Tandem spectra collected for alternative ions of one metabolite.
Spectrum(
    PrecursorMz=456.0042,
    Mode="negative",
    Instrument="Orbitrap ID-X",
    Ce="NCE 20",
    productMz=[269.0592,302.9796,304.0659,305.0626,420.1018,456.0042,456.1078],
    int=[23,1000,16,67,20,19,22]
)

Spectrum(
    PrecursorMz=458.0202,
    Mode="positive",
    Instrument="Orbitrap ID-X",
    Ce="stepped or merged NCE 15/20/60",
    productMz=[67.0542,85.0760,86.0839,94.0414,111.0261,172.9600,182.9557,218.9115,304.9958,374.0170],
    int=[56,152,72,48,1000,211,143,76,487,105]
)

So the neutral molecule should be 457.0115 from 456.0042 as [M-H]-; 457.0129 from 458.0202 as [M+H]+.
Proposed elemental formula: C17H20BrN3O3S2
Major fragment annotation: from the [M-H]- precursor, 302.9796 C10H12BrN2O2S-
Elucidated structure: c1cc(Br)cc(S(=O)(=O)N2CCN(C(=O)NC(C)c3cccs3)CC2)c1
